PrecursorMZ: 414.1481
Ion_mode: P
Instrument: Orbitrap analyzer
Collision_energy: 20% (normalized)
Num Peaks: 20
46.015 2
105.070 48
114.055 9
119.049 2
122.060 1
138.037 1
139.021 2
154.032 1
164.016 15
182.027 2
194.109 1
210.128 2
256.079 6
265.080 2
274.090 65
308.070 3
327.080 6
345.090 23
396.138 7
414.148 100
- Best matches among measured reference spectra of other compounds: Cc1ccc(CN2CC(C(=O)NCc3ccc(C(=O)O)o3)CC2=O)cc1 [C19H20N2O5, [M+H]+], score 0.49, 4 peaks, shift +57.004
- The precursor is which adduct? [M+H]+
- Which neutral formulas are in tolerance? C21H23N3O4S (-0.3 ppm), C22H16FN7O (+1.9 ppm), C18H21F2N3O6 (+2.4 ppm), C12H22F3N9S2 (+4.0 ppm); 85 CHNOPSFCl formulas within 5 ppm
- Give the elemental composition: C21H23N3O4S
- Interpreted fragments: 396.138 C21H22N3O3S+, 327.080 C17H15N2O3S+, 308.070 C13H14N3O4S+, 274.090 C15H16NO2S+, 256.079 C15H14NOS+, 164.016 C8H6NOS+, 114.055 C5H8NO2+, 105.070 C8H9+
- What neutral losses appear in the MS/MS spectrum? H2O (water) to 396.138; C4H9NO (morpholine) to 327.080
- Note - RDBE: 12
- What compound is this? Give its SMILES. Cc1cccc(CN2N=C(C(=O)N3CCOCC3)S(=O)(=O)c3ccc(C)cc32)c1
